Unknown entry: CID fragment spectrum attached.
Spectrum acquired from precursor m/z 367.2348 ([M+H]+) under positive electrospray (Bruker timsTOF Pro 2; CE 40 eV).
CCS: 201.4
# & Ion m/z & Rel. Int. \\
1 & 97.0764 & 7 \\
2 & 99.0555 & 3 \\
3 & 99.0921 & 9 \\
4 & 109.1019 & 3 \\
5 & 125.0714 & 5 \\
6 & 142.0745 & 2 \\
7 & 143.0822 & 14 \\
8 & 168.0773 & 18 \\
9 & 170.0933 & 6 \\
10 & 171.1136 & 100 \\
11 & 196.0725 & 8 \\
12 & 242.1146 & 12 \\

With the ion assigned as [M+H]+, the free molecule has mass 367.2348 - 1.0073 = 366.2275.
Mass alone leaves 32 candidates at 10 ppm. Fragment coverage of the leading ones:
C11H30N10O2S +0.4 ppm, 86%
C18H30N4O4 +2.2 ppm, 100%
C14H26N10O2 +9.6 ppm, 89%
Formula C18H30N4O4 matches the most product ion signal (+2.2 ppm, 6 rings plus double bonds).
Annotated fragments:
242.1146 C10H16N3O4+, loss of C8H15N
171.1136 C8H15N2O2+, loss of C10H16N2O2
168.0773 C7H10N3O2+, loss of C11H21NO2
143.0822 C6H11N2O2+, loss of C12H20N2O2
99.0921 C5H11N2+, loss of C13H20N2O4
Proposed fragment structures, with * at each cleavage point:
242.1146 *C(=O)NC(=O)CN1CCN(C(=O)OCC)CC1
171.1136 *CN1CCN(C(=O)OCC)CC1
99.0921 *CN1CCN(*)CC1
Candidate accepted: CCOC(=O)N1CCN(CC(=O)NC(=O)NCCC2=CCCCC2)CC1, C18H30N4O4.
